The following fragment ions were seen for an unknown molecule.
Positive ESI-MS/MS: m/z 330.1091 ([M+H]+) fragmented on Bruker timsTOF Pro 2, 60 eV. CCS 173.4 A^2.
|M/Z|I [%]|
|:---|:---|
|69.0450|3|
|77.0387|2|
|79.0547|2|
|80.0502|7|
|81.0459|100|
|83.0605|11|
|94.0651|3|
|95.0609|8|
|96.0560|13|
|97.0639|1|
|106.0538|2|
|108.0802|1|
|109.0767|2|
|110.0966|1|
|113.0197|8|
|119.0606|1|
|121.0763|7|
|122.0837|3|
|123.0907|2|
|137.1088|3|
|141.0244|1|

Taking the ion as [M+H]+, the neutral mass is 330.1091 - 1.0073 = 329.1018 Da.
60 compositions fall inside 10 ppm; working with C14H17F2N3O2S (+2.6 ppm; RDBE 7).
Interpretation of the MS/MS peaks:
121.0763 C7H9N2+, loss of C7H9F2NO2S
113.0197 C6H3F2+, loss of C8H15N3O2S
96.0560 C4H6N3+, loss of C10H12F2O2S
94.0651 C6H8N+, loss of C8H10F2N2O2S
83.0605 C4H7N2+, loss of C10H11F2NO2S
Which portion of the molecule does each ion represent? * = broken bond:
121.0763 *c1nccn1CC(C)C
113.0197 *c1cc(F)cc(F)c1
96.0560 *NCc1nccn1*
Solution: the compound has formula C14H17F2N3O2S and SMILES CC(C)Cn1ccnc1CNS(=O)(=O)c1cc(F)cc(F)c1.
